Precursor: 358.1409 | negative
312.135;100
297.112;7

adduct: [M+HCOO]-
neutral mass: 313.1426
formula: C17H19N3O3
fragments: 312.135 C17H18N3O3-
smiles: COc1cc2cc(C(=O)NCCn3cccc3)[nH]c2cc1OC
name: 5,6-dimethoxy-N-[2-(1H-pyrrol-1-yl)ethyl]-1H-indole-2-carboxamide
instrument: Orbitrap ID-X
collision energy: 20% (normalized)
